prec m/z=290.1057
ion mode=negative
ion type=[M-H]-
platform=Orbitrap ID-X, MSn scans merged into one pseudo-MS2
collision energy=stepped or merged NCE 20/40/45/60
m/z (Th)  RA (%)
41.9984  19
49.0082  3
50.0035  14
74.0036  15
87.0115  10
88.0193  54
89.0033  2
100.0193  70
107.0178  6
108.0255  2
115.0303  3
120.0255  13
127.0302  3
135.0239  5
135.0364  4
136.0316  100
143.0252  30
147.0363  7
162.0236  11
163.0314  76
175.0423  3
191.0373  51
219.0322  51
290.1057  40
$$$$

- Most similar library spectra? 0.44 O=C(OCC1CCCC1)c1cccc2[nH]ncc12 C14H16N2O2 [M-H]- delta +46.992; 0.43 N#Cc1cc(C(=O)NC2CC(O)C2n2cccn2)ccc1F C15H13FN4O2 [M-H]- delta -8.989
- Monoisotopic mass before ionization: 291.1132
- Formula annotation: C13H14FN5O2
- Please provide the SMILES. O=C(NCC(=O)N1CCCC1)c1cc(F)cc2n[nH]nc12
- What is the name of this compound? 6-fluoro-N-[2-oxo-2-(pyrrolidin-1-yl)ethyl]-1H-1,2,3-benzotriazole-4-carboxamide
